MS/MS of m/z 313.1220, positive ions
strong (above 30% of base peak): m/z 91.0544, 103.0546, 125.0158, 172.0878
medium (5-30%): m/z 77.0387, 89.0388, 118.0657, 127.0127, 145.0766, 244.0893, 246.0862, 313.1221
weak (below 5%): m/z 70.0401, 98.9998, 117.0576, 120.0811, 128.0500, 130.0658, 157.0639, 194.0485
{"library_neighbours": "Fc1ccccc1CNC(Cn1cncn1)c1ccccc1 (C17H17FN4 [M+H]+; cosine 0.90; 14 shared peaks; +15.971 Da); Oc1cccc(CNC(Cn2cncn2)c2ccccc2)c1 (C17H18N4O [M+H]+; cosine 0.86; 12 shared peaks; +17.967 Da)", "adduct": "[M+H]+", "neutral_mass": "312.1142", "formula": "C17H17ClN4", "smiles": "Clc1cccc(CNC(Cn2cncn2)c2ccccc2)c1", "instrument": "Bruker timsTOF Pro 2", "collision_energy": "stepped 20/40/60 eV", "ccs": "173.4"}
